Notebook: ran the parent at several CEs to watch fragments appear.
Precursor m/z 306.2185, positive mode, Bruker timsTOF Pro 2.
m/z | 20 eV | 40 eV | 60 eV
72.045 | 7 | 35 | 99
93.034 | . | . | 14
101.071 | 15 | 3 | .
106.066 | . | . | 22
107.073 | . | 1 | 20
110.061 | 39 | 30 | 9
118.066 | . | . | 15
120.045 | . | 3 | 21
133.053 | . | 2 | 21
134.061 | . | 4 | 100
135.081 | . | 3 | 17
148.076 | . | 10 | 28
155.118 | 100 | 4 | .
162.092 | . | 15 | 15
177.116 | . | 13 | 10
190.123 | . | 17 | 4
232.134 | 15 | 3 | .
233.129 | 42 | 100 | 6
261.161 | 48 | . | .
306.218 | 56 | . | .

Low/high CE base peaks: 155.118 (C8H15N2O+) / 134.061 (C8H8NO+).
Question: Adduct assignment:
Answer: [M+H]+
Question: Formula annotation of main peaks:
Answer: 261.161 C15H21N2O2+, 233.129 C13H17N2O2+, 232.134 C14H18NO2+, 190.123 C12H16NO+, 177.116 C11H15NO+, 162.092 C10H12NO+, 155.118 C8H15N2O+, 148.076 C9H10NO+
Question: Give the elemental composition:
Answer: C17H27N3O2
Question: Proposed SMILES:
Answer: c1(NC2CCN(C(=O)N(C)C)CC2)cccc(OCCC)c1
